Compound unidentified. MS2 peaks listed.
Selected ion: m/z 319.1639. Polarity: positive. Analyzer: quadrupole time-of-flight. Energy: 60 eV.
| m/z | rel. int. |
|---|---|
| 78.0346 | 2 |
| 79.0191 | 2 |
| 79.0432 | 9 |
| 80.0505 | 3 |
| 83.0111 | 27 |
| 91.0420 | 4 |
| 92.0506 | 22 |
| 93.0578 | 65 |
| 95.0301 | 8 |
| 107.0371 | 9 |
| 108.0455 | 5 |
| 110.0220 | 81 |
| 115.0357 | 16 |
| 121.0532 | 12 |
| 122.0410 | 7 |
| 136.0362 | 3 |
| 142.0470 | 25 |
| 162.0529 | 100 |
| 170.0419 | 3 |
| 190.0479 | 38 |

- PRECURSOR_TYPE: [M+H]+
- Precursor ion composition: C15H22F3N2O2+
- Major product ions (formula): 190.0479 C8H7F3NO+; 162.0529 C7H7F3N+; 107.0371 C6H5NO+; 93.0578 C6H7N+; 83.0111 C2H2F3+
- The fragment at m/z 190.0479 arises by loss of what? C7H15NO
- Formula: C15H21F3N2O2
- Top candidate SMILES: CC(NCc1ccc(OCC(F)(F)F)nc1)C1CCCCO1
